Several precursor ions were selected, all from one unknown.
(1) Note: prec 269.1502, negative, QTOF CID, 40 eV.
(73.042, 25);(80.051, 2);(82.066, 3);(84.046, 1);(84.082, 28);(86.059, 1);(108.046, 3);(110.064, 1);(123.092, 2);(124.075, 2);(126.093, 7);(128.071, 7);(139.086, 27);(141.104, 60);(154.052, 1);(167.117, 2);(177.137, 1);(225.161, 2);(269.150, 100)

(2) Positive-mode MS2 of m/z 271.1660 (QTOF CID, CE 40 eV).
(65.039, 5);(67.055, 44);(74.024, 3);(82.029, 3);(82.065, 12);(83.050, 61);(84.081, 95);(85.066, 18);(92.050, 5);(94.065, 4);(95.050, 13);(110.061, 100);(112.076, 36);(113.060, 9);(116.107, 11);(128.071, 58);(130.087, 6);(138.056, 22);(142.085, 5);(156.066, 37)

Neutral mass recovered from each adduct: 270.1575 from 269.1502 as [M-H]-, 270.1587 from 271.1660 as [M+H]+.
Formula: C13H22N2O4
Fragments: from the [M-H]- precursor, 141.104 C7H13N2O-, 139.086 C7H11N2O-, 128.071 C6H10NO2-, 84.082 C5H10N-, 73.042 C2H5N2O-
Smiles: O1CCC(N(C)C(=O)N2CCC(C(=O)O)CC2)CC1
Name: 1-[methyl(oxan-4-yl)carbamoyl]piperidine-4-carboxylic acid
